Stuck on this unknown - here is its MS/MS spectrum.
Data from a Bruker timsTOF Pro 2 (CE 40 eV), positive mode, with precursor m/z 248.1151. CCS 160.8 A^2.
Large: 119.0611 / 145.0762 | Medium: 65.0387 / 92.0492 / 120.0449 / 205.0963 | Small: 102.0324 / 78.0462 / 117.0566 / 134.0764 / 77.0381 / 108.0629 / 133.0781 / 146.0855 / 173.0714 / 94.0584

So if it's [M+H]+, the molecule itself is 248.1151 - 1.0073 = 247.1078 Da.
Entry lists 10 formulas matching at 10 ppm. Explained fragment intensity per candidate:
C6H16F3N5S -0.1 ppm, 57%
C11H13N5O2 +3.6 ppm, 98%
C6H14ClN9 +7.1 ppm, 65%
C6H13F4N5O +8.9 ppm, 61%
Second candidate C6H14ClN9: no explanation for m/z 102.0324. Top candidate C11H13N5O2: C7H4N+.
Since C11H13N5O2 explains more fragment intensity than any rival, it was chosen (+3.6 ppm, RDBE 8).
Explaining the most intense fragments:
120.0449 C7H6NO+, loss of C4H8N4O
102.0324 C7H4N+, loss of C4H10N4O2
92.0492 C6H6N+, loss of C5H8N4O2
Fragmentation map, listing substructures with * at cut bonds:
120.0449 *C(=O)Nc1ccc(*)cc1
92.0492 *Nc1ccc(*)cc1
Verdict: COC(C)C(=O)Nc1ccc(-c2nnn[nH]2)cc1 (formula C11H13N5O2).
